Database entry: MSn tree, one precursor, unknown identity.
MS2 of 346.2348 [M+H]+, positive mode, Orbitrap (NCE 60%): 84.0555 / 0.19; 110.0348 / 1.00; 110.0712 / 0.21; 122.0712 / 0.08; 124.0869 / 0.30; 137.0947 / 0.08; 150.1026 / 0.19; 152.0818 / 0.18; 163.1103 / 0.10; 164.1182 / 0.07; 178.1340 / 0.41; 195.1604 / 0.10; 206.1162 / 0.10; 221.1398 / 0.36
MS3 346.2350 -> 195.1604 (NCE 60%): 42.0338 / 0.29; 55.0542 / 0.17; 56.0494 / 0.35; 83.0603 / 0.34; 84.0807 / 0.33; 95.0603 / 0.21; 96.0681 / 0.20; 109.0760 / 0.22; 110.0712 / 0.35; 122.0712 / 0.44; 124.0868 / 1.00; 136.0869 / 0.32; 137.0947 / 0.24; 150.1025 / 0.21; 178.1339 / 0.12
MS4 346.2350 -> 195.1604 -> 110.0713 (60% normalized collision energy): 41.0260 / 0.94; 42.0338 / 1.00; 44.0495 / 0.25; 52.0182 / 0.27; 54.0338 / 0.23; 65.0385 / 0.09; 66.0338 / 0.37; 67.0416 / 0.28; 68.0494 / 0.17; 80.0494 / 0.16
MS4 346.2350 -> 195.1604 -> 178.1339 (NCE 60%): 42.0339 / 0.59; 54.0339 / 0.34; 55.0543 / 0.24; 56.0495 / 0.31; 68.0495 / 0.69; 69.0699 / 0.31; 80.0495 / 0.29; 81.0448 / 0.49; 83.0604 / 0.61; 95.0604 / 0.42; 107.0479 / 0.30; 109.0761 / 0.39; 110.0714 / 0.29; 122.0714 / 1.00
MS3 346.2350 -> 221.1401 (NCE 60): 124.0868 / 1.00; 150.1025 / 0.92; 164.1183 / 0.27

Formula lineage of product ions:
C17H28N7O+ -(C7H9N3O)-> C10H19N4+ -(C5H11N)-> C5H8N3+
C17H28N7O+ -(C7H9N3O)-> C10H19N4+ -(H3N)-> C10H16N3+
C17H28N7O+ -(C6H11N3)-> C11H17N4O+
FORMULA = C17H27N7O
SMILES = CCCn1nccc1NC(=O)NC1CCCN(c2cc(C)nn2C)C1
